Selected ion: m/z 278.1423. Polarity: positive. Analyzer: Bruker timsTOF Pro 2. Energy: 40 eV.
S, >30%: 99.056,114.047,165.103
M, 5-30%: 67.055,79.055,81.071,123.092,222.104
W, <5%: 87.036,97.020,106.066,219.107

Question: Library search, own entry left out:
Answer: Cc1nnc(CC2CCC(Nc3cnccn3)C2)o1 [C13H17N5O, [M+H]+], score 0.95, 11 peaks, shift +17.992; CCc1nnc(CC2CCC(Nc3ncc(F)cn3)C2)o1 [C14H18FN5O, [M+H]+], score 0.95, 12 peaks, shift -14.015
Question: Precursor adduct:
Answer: [M+H]+
Question: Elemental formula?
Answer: C13H16FN5O
Question: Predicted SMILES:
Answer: Cc1nnc(CC2CCC(Nc3ncc(F)cn3)C2)o1
